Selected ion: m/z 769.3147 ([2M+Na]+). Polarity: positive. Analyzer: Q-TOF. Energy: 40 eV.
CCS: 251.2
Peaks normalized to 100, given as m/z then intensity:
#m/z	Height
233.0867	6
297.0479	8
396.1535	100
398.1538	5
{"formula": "C17H25F2N3O2S", "smiles": "CC1CCCN(S(=O)(=O)NCC2CCN(c3ccc(F)c(F)c3)C2)C1"}
